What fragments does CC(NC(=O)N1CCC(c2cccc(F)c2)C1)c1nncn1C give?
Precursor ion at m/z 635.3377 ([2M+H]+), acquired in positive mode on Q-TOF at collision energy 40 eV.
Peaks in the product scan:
mz,intensity
153.077,100
166.103,49
318.173,45
CCS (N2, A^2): 236.8
